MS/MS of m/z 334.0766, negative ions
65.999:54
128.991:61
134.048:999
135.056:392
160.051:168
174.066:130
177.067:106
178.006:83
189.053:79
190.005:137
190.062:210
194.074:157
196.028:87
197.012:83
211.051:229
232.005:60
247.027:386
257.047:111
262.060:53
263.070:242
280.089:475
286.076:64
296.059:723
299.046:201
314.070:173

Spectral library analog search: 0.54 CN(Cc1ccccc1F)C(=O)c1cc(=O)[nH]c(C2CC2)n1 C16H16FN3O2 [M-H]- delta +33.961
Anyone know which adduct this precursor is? [M-H]-
Neutral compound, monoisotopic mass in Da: 335.0837
Possible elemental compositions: C16H15ClFN3O2 (+0.6 ppm), C9H23ClN3O4PS (+1.0 ppm), C13H21NO5S2 (-6.7 ppm), C12H19FN3O3PS (-9.0 ppm); 76 CHNOPSFCl formulas within 10 ppm
Provide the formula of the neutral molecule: C16H15ClFN3O2
Predicted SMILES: CN(Cc1c(F)cccc1Cl)C(=O)c1cc(=O)[nH]c(C2CC2)n1
Which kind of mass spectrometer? Bruker timsTOF Pro 2
Collision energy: 40 eV
CCS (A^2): 180.0
